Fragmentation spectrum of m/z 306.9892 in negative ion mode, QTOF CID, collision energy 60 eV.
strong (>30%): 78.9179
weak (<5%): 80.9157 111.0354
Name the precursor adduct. [M-H]-
So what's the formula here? C13H10BrFN2O
Structure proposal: O=C(Cc1cccc(Br)c1)Nc1ccncc1F
Putative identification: 2-(3-bromophenyl)-N-(3-fluoropyridin-4-yl)acetamide
